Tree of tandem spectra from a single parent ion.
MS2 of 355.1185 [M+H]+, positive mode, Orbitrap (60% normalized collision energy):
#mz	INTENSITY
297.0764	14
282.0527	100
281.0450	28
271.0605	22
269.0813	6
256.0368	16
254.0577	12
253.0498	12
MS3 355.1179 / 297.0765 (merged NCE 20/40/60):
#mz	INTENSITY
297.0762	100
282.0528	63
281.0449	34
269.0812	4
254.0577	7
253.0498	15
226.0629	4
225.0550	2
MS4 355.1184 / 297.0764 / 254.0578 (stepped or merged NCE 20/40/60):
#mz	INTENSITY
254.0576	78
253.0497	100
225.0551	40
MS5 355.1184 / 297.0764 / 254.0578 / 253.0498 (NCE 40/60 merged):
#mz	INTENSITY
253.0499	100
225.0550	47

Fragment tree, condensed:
C20H19O6+, minus C3H6O gives C17H13O5+, minus C2H3O gives C15H10O4+, minus H gives C15H9O4+
{"formula": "C20H18O6", "class": "1-benzopyrans", "smiles": "Oc1c2c(cc3oc4cccc(OC)c4c(=O)c13)OC1(C)CCCC2O1", "name": "Chaetoxanthone B"}
